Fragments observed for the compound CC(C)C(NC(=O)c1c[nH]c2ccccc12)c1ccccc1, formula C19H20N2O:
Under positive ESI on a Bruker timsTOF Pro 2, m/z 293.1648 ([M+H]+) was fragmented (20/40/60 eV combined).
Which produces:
91.054	999
133.102	275
161.071	225
118.065	145
144.045	104
293.165	90
105.070	65
116.049	26
Ion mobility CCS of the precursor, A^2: 170.4
